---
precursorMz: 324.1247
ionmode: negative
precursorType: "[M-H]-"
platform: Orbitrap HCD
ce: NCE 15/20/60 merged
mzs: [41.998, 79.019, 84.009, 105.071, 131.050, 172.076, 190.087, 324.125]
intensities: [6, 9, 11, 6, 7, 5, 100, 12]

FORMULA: C19H19NO4
SMILES: Cc1cccc(CC(=O)NCC(O)c2ccc(-c3ccco3)o2)c1
